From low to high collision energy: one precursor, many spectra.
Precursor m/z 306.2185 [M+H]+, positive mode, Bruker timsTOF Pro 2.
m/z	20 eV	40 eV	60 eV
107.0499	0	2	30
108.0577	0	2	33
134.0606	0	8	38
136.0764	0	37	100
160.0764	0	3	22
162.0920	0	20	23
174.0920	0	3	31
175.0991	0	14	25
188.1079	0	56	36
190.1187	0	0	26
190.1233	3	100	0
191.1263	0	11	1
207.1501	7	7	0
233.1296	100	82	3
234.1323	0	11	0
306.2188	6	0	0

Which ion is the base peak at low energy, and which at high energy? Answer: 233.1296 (C13H17N2O2+) and 136.0764 (C8H10NO+), respectively.
{"fragments": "233.1296 C13H17N2O2+, 190.1233 C12H16NO+, 188.1079 C12H14NO+, 175.0991 C11H13NO+, 174.0920 C11H12NO+, 162.0920 C10H12NO+, 160.0764 C10H10NO+, 136.0764 C8H10NO+", "formula": "C17H27N3O2", "smiles": "CCC(C)NC(=O)NCC1CCN(c2cccc(OC)c2)C1"}
